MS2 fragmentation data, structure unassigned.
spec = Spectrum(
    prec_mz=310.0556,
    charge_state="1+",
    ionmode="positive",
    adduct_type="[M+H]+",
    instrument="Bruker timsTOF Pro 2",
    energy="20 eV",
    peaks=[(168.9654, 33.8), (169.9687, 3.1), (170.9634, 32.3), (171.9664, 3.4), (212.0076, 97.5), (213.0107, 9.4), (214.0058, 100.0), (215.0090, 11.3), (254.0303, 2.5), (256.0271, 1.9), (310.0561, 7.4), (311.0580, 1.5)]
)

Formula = C13H16BrN3O
Groups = tertiary amine; benzene ring; aryl bromide
Smiles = CCc1nc(CN(C)Cc2ccccc2Br)no1
Name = [(2-bromophenyl)methyl][(5-ethyl-1,2,4-oxadiazol-3-yl)methyl]methylamine
